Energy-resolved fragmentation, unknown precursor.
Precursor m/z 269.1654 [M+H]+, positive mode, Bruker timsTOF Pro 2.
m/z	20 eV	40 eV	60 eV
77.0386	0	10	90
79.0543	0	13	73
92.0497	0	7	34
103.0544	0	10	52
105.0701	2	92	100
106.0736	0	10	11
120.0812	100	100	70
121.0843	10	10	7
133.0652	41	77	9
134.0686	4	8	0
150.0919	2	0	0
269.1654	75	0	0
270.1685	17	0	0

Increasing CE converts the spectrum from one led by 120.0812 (C8H10N+) to one led by 105.0701 (C8H9+).
Which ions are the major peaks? 133.0652 C9H9O+; 120.0812 C8H10N+; 105.0701 C8H9+; 103.0544 C8H7+; 92.0497 C6H6N+; 77.0386 C6H5+
Deduce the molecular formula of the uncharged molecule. C17H20N2O
Give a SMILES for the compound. Cc1cc(C)cc(C(=O)NCCc2cccc(C)n2)c1
